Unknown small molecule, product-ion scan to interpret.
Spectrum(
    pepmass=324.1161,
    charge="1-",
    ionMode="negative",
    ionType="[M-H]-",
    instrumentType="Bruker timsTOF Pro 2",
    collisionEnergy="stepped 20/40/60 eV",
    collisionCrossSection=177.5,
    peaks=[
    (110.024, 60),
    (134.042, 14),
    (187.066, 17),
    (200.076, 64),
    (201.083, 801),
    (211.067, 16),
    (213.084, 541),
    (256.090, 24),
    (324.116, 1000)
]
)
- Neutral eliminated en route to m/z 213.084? C5H5NO2
- Determine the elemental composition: C18H16FN3O2
- Structure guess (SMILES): O=C(c1ccco1)N1CCCC1c1nc(-c2ccccc2F)c[nH]1
